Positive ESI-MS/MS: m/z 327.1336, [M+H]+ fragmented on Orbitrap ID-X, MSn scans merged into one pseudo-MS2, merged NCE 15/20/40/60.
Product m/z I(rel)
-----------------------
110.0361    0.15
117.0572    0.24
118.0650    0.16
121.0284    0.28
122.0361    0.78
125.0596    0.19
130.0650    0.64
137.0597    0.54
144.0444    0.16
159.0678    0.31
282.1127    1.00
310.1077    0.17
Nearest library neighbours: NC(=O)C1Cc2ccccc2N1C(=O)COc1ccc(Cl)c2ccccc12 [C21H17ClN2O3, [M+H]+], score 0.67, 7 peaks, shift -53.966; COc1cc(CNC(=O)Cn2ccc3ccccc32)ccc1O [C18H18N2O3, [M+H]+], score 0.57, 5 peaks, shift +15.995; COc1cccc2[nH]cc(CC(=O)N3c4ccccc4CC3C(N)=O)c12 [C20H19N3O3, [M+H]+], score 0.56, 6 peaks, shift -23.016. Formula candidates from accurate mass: C10H19F5N2O4 (-0.5 ppm), C18H18N2O4 (-1.0 ppm), C19H19FN2S (+3.1 ppm), C11H24ClN4O3P (-3.5 ppm), C15H19FN2O5 (-4.5 ppm); 27 CHNOPSFCl formulas within 5 ppm. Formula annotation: C18H18N2O4. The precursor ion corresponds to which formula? C18H19N2O4+. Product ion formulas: 282.1127 C17H16NO3+, 159.0678 C10H9NO+, 137.0597 C8H9O2+, 130.0650 C9H8N+, 125.0596 C7H9O2+, 122.0361 C7H6O2+, 121.0284 C7H5O2+, 117.0572 C8H7N+. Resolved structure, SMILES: COc1ccccc1OCC(=O)N1c2ccccc2CC1C(N)=O.
